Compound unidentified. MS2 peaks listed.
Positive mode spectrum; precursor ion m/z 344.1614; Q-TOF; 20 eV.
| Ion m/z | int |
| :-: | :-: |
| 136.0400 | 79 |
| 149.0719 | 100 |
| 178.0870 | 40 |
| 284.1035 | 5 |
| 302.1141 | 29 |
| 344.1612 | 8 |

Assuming [M+H]+, what neutral mass results? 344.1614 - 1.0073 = 343.1541 Da.
51 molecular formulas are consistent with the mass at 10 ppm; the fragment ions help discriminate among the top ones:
C11H21N9O2S +0.7 ppm, 100%
C16H26NO5P -2.1 ppm, 100%
C18H21N3O4 +2.7 ppm, 100%
C13H22ClN7O2 +5.2 ppm, 100%
Fragment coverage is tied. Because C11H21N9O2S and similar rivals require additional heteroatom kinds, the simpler C18H21N3O4 is chosen (+2.7 ppm; RDBE 10).
Assigned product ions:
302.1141 C15H16N3O4+, loss of propene (C3H6)
284.1035 C15H14N3O3+, loss of C3H8O
178.0870 C10H12NO2+, loss of C8H10N2O2
149.0719 C8H9N2O+, loss of C10H13NO3
136.0400 C7H6NO2+, loss of C11H16N2O2
Output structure CC(C)Oc1ccc(C(=O)O)cc1NC(=O)c1n[nH]c2c1CCCC2, formula C18H21N3O4.
